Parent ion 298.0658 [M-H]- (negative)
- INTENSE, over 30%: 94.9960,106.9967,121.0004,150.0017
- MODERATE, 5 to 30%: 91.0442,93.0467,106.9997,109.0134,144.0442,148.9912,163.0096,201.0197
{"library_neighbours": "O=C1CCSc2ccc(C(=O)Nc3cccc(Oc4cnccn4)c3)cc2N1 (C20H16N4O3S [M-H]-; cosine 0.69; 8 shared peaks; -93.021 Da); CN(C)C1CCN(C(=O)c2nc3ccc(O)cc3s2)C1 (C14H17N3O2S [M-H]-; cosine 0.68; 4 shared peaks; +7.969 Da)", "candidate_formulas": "C15H13N3O2S (+0.8 ppm), C10H8F3N7O (-3.9 ppm), C12H11F2N3O4 (+4.4 ppm), C7H12ClF2N7O2 (+7.3 ppm); 48 CHNOPSFCl formulas within 10 ppm", "formula": "C15H13N3O2S", "fragments": "163.0096 C8H5NOS-, 150.0017 C7H4NOS-, 144.0442 C9H6NO-, 121.0004 C6H3NS-, 106.9967 C6H3S-, 93.0467 C5H5N2-, 91.0442 C6H5N-", "rdbe": "11", "smiles": "O=C1CCSc2ccc(C(=O)Nc3cccnc3)cc2N1", "instrument": "Bruker timsTOF Pro 2", "collision_energy": "60 eV", "ccs": "171.7"}
